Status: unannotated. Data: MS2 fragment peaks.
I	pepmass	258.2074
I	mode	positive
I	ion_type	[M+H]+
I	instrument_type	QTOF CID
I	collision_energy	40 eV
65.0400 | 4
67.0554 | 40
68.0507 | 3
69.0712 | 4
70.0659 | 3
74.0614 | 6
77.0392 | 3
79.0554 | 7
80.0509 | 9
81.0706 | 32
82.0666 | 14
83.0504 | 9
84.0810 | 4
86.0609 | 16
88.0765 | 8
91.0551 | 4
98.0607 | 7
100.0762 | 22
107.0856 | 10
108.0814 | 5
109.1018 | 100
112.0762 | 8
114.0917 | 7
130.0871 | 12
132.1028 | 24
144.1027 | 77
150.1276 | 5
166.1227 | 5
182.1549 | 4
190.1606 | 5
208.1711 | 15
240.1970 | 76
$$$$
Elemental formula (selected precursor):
C14H28NO3+
Which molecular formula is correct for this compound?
C14H27NO3
Number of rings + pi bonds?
2
Substructures:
alcohol, methoxy, tertiary amine, pyrrolidine
What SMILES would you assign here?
COC1CC(CO)N(CC2(O)CCC(C)CC2)C1
